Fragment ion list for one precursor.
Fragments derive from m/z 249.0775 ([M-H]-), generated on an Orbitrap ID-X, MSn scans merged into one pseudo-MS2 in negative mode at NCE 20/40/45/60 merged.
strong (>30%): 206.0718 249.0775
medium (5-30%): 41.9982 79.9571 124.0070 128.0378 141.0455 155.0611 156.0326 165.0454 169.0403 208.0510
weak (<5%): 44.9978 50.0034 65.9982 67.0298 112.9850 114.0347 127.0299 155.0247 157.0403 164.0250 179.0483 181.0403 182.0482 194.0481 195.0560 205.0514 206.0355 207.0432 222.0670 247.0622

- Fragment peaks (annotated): 208.0510 C12H6N3O-, 206.0718 C13H8N3-, 41.9982 CNO-
- Note: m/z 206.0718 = C13H8N3-
- Neutral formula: C14H10N4O
- Equivalents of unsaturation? 12
- 2D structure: Cc1[nH]c(=O)c(C#N)cc1-c1ccc2nccn2c1
- Identity: Olprinone
